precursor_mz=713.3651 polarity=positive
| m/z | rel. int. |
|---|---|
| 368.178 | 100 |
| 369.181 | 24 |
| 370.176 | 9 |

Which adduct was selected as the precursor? [2M+Na]+. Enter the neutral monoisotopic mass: 345.1875. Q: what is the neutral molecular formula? C19H27N3OS. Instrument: Bruker timsTOF Pro 2. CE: stepped 20/40/60 eV. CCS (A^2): 271.9.
